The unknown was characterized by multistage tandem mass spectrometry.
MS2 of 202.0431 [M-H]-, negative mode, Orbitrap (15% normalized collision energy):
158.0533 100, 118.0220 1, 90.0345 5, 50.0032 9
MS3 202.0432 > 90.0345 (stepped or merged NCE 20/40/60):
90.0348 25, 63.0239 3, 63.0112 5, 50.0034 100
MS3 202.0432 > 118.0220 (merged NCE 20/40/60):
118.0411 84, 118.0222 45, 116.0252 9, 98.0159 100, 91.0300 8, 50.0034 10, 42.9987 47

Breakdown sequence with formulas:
C7H6F2N3O2- -(C4H4O2)-> C3H2F2N3-
1. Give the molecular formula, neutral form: C7H7F2N3O2
2. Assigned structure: O=C(O)c1nnn(C2CC2)c1C(F)F
